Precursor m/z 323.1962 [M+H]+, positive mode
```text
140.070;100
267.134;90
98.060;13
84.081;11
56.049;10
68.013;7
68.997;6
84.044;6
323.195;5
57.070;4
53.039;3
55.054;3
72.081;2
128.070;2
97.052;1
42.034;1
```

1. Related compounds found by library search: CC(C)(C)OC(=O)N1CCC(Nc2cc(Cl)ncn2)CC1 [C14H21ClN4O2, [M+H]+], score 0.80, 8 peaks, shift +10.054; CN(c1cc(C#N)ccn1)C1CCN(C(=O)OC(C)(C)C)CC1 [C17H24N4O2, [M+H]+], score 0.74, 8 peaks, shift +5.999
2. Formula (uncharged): C17H26N2O4
3. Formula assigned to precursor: C17H27N2O4+
4. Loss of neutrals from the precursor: C4H8 (butene) to 267.134
5. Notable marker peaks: 84.081 = tetrahydropyridinium (piperidine type), 57.070 = butyl cation
6. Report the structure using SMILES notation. Cc1cc(OC2CCN(C(=O)OC(C)(C)C)CC2)cc(=O)n1C
7. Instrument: Orbitrap ID-X, MSn scans merged into one pseudo-MS2
8. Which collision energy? merged NCE 15/20/30/40/60
